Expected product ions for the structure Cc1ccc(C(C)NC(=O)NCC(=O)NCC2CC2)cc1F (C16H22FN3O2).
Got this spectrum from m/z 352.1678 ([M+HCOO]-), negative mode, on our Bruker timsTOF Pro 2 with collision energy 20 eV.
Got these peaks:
#1 127.088: 100 = C6H11N2O-
#2 153.067: 8 = C7H9N2O2-
#3 306.163: 84 = C16H21FN3O2-
CCS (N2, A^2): 186.1
